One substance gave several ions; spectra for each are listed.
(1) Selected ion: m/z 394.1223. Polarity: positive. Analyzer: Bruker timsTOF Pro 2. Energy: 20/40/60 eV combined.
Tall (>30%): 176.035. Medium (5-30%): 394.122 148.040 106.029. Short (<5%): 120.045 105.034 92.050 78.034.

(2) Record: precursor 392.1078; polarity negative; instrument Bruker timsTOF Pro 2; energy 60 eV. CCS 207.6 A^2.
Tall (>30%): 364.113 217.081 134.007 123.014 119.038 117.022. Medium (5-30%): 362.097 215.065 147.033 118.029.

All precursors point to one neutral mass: 393.1150 from 394.1223 as [M+H]+, 393.1151 from 392.1078 as [M-H]-.
FORMULA	C21H19N3O3S
FRAGMENTS	from the [M+H]+ precursor, 176.035 C9H6NO3+; 148.040 C8H6NO2+; 106.029 C6H4NO+; 92.050 C6H6N+
SMILES	O=C1COc2ccc(C(=O)N3CCC(c4nc5ccccc5s4)CC3)cc2N1
NAME	6-[4-(1,3-benzothiazol-2-yl)piperidine-1-carbonyl]-3,4-dihydro-2H-1,4-benzoxazin-3-one
